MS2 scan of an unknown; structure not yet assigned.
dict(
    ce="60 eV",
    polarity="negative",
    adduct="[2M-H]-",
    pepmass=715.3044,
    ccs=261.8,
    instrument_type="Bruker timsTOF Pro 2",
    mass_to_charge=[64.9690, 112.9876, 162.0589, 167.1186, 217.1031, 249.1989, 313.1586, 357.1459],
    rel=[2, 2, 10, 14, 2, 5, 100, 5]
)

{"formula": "C16H26N2O5S", "groups": "carboxylic acid, amide, sulfonamide, pyrrolidine", "smiles": "CCC1C(C(=O)O)CCN1S(=O)(=O)C1CN(C(=O)C2CCCC2)C1", "name": "1-[(1-cyclopentanecarbonylazetidin-3-yl)sulfonyl]-2-ethylpyrrolidine-3-carboxylic acid"}
